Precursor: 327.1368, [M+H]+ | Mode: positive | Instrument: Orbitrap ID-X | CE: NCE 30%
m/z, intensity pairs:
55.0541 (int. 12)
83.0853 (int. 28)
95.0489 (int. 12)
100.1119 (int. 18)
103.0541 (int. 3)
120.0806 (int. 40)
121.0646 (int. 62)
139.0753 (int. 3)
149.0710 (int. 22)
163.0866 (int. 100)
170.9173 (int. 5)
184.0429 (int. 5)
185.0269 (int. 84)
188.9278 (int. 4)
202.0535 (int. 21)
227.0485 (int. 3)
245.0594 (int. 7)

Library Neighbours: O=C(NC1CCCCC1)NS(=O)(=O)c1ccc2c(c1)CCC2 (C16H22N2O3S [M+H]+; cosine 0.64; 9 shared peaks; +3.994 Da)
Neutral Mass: 326.1300
Formula: C15H22N2O4S
Class: Benzenoids > Benzene and substituted derivatives > Benzenesulfonamides
Smiles: CC(O)c1ccc(S(=O)(=O)NC(=O)NC2CCCCC2)cc1
Name: Hydroxyhexamide
